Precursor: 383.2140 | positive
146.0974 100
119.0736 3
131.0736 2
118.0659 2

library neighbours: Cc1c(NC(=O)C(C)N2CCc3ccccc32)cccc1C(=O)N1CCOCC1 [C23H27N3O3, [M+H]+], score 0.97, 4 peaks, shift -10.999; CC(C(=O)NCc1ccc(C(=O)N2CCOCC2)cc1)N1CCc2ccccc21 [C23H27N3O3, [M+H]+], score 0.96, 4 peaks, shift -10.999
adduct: [M+H]+
neutral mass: 382.2057
formula: C23H27FN2O2
groups: amide, aniline nitrogen, benzene ring, aryl fluoride
smiles: CC(C(=O)NCC1(c2ccc(F)cc2)CCOCC1)N1CCc2ccccc21
instrument: Bruker timsTOF Pro 2
collision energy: 40 eV
ccs: 193.1
